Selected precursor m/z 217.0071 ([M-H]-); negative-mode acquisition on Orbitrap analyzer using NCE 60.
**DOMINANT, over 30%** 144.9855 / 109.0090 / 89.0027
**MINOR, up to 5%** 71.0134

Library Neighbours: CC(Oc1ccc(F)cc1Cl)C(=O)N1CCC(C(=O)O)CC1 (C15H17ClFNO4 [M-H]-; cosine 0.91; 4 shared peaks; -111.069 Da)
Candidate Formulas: C9H8ClFO3 (-1.0 ppm), C10H6N2O2S (-2.9 ppm), C5H6F4N2OS (+3.1 ppm); 9 CHNOPSFCl formulas within 5 ppm
Formula: C9H8ClFO3
Fragments: 109.0090 C6H2FO-, 89.0027 C6HO-
Smiles: CC(Oc1ccc(F)cc1Cl)C(=O)O
Name: 2-(2-chloro-4-fluorophenoxy)propanoic acid
